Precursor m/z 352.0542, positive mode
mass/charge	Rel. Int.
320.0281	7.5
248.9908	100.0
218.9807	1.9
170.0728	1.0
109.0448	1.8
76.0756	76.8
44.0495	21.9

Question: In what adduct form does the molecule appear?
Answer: [M+H]+
Question: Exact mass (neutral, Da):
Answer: 351.0470
Question: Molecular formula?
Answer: C16H18BrNO3
Question: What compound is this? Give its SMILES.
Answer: COCCNC(=O)Cc1c(OC)ccc2cc(Br)ccc12
Question: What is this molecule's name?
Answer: 2-(6-bromo-2-methoxynaphthalen-1-yl)-N-(2-methoxyethyl)acetamide
Question: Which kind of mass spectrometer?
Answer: Orbitrap ID-X
Question: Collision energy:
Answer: NCE 30%
